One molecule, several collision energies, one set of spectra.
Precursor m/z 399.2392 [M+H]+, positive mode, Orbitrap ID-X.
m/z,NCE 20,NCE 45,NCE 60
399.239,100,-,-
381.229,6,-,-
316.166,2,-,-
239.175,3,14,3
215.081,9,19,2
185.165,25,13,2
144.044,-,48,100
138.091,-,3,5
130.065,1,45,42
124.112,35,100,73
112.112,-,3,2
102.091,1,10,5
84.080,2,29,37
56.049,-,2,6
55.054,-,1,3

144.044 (C9H6NO+) becomes the base peak at high energy, while 399.239 (C22H31N4O3+) holds that role at low energy.
Main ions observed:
239.175 C13H23N2O2+, 215.081 C12H11N2O2+, 185.165 C10H21N2O+, 144.044 C9H6NO+, 124.112 C8H14N+, 102.091 C5H12NO+, 84.080 C5H10N+
Q: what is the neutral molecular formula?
C22H30N4O3
Putative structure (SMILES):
CC1(O)CCN(C2CCN(C(=O)CCNC(=O)c3cc4ccccc4[nH]3)CC2)C1
